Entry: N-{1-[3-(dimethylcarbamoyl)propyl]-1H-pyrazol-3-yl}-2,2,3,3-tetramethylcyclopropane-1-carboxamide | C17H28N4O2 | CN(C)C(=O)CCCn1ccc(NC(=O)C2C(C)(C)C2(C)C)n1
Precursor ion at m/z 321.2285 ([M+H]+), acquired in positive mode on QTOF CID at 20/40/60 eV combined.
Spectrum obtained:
BIG PEAKS (over 30%): 114.092 [C6H12NO+] 72.045 [C3H6NO+]
MID-SIZE PEAKS (5 to 30%): 197.141 [C9H17N4O+] 125.097 [C8H13O+] 321.230 [C17H29N4O2+] 152.083 [C7H10N3O+]
SMALL PEAKS (up to 5%): 276.171 [C15H22N3O2+]
CCS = 184.1
